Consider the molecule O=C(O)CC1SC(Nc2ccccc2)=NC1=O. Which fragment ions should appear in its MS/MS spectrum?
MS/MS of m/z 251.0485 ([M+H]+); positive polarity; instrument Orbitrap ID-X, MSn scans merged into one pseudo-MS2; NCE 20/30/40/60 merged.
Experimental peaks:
- HIGH (above 30% of base peak): 58.9949 [C2H3S+], 86.9898 [C3H3OS+], 119.0603 [C7H7N2+], 205.0430 [C10H9N2OS+], 233.0380 [C11H9N2O2S+], 251.0485 [C11H11N2O3S+]
- MID (5-30%): 51.0229, 77.0385 [C6H5+], 92.0494 [C6H6N+], 95.0490, 177.0481 [C9H9N2S+]
- LOW (below 5%): 98.0235 [C4H4NO2+]
